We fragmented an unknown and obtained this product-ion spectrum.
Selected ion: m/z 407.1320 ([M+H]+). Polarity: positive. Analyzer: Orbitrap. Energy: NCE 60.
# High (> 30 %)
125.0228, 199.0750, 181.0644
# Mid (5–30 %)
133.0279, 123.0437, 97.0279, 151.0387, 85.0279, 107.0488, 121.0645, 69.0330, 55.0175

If [M+H]+ is correct, the neutral compound is 407.1320 - 1.0073 = 406.1247 Da.
93 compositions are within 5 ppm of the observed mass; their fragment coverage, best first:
C21H23FO5S -0.7 ppm, 100%
C17H14N10O3 -0.8 ppm, 100%
C19H17F3N4O3 -1.4 ppm, 100%
C20H22O9 -4.1 ppm, 100%
Tied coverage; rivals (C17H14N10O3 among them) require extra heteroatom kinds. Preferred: C20H22O9, -4.1 ppm, RDBE 10.
Can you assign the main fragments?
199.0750 C13H11O2+, loss of C7H12O7
181.0644 C13H9O+, loss of C7H14O8
133.0279 C8H5O2+, loss of C12H18O7
125.0228 C6H5O3+, loss of C14H18O6
123.0437 C7H7O2+, loss of C13H16O7
Proposed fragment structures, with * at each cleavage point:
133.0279 *C=Cc1cc(O)cc(O)c1*
125.0228 *Oc1c(*)cc(O)cc1O
Best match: tetrahydroxyl diphenylethylene-2-o-glucoside (C20H22O9), SMILES Oc1ccc(C=Cc2cc(O)cc(O)c2OC2OC(CO)C(O)C(O)C2O)cc1
Class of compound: Stilbenes / Stilbene glycosides
